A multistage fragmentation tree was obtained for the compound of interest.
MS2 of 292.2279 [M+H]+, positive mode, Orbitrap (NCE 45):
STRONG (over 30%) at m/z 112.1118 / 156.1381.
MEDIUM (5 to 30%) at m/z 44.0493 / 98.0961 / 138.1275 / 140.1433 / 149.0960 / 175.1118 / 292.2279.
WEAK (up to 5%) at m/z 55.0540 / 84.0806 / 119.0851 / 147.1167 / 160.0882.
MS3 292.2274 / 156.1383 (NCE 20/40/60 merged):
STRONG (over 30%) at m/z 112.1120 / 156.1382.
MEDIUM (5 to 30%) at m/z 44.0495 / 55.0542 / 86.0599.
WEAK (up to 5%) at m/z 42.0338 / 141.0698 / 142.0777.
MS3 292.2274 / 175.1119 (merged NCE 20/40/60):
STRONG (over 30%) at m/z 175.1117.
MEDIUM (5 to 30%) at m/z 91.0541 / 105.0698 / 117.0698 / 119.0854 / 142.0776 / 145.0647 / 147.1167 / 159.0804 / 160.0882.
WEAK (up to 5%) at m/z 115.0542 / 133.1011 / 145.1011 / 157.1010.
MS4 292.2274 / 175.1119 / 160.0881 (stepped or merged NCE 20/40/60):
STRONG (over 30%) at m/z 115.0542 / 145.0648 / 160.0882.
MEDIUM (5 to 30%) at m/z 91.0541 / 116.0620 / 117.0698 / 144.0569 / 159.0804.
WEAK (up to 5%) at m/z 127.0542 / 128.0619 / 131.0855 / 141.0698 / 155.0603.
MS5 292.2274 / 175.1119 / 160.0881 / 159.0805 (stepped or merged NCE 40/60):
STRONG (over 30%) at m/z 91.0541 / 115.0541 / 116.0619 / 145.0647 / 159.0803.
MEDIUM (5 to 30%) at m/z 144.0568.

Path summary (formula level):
C18H30NO2+, minus C9H12O gives C9H18NO+
C18H30NO2+, minus C6H15NO gives C12H15O+, minus CH3 gives C11H12O+, minus H gives C11H11O+
1. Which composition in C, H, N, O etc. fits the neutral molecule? C18H29NO2
2. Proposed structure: Cc1cc(C)c(C)c(OCC(O)CN2CCCCC2C)c1
